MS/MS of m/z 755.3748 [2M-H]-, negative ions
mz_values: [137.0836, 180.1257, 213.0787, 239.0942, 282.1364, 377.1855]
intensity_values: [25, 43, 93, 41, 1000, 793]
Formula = C19H22N8O
Groups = amide, tertiary amine, benzene ring, piperazine
Smiles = Cc1nc(CN2CCN(c3ccc(C(=O)Nc4ccccc4)nn3)CC2)n[nH]1
Instrument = Bruker timsTOF Pro 2
Collision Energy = 60 eV
Ccs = 276.8
